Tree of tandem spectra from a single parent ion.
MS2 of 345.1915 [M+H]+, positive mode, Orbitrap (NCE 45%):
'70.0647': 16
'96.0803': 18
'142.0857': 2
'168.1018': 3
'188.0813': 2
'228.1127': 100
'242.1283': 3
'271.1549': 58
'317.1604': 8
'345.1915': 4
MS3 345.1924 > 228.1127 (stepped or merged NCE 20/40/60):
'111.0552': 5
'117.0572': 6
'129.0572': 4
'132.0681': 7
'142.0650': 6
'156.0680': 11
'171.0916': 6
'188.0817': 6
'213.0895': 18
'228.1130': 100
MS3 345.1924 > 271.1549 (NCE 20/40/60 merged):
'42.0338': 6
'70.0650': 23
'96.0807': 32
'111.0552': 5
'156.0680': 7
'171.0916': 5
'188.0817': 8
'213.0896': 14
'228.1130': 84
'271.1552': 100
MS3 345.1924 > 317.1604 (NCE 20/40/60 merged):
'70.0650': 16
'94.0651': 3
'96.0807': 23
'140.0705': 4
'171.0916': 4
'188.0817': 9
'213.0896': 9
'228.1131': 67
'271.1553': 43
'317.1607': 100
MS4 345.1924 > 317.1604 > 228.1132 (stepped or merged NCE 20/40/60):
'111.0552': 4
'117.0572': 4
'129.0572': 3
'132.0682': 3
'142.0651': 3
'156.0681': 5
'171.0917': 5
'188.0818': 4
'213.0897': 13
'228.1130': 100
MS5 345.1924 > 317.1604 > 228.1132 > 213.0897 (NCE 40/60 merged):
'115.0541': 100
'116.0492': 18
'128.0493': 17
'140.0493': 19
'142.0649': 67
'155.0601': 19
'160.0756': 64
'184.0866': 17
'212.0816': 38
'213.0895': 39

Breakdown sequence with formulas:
C18H25N4O3+ -(C5H11NO2)-> C13H14N3O+
C18H25N4O3+ -(C3H6O2)-> C15H19N4O+
C18H25N4O3+ -(C2H4)-> C16H21N4O3+ -(C3H7NO2)-> C13H14N3O+ -(CH3)-> C12H11N3O+
{"formula": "C18H24N4O3", "smiles": "CCOC(=O)CN1CCC(c2nn(C)c(=O)n2-c2ccccc2)CC1"}
